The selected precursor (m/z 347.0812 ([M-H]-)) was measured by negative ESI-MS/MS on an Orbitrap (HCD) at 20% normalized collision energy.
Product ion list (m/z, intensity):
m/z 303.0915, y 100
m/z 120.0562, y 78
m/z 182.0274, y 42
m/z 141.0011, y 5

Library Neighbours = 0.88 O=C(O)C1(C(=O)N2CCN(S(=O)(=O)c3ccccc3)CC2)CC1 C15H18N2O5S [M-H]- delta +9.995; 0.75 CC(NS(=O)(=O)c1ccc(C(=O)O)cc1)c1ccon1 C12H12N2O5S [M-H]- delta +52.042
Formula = C15H16N4O4S
Fragments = 303.0915 C14H15N4O2S-, 182.0274 C8H8NO2S-, 141.0011 C6H5O2S-, 120.0562 C6H6N3-
Rdbe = 10
Groups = carboxylic acid; sulfonamide; benzene ring; piperazine
Smiles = c1(N2CCN(S(=O)(=O)c3ccccc3C(=O)O)CC2)cnccn1
